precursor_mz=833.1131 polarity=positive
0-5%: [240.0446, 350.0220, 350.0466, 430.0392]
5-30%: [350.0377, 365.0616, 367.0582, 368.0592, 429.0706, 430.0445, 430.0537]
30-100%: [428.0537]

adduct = [2M+Na]+
formula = C20H20ClNO2S2
rdbe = 11
smiles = CCN(Cc1cccc(Cl)c1)C(=O)c1sc2ccccc2c1CS(C)=O
instrument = Bruker timsTOF Pro 2
collision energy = 40 eV
ccs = 275.8
